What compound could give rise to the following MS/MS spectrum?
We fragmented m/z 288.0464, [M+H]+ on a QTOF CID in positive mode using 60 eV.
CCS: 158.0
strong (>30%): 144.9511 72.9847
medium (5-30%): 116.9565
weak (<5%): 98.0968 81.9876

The [M+H]+ assignment implies a neutral mass of 288.0464 - 1.0073 = 287.0391 Da.
formula_candidates=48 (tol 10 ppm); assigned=C12H14ClNO3S; error=+2.9 ppm; rdbe=6
Explaining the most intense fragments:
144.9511 C5H2ClOS+, loss of C7H13NO2
116.9565 C4H2ClS+, loss of C8H13NO3
98.0968 C6H12N+, loss of C6H3ClO3S
Possible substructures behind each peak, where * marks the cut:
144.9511 *C(=O)c1ccc(Cl)s1
116.9565 *c1ccc(Cl)s1
98.0968 *C1C(C)CCCN1*
Final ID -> CC1CCCN(C(=O)c2ccc(Cl)s2)C1C(=O)O | C12H14ClNO3S
